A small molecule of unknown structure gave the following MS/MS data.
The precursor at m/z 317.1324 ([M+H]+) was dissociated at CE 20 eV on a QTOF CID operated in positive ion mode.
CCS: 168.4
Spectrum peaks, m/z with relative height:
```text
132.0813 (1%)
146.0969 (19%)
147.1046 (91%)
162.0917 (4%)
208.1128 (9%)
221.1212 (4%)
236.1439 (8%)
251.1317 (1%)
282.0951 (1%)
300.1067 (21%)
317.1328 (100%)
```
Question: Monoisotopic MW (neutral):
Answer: 316.1245
Question: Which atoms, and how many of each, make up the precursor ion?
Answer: C17H21N2O2S+
Question: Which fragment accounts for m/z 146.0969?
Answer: C10H12N+
Question: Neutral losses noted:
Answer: H3N (ammonia) to 300.1067
Question: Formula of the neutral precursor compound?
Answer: C17H20N2O2S
Question: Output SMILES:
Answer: Cc1ccc2c(c1)N(Cc1ccccc1S(N)(=O)=O)CCC2
Question: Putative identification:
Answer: 2-[(7-methyl-1,2,3,4-tetrahydroquinolin-1-yl)methyl]benzene-1-sulfonamide
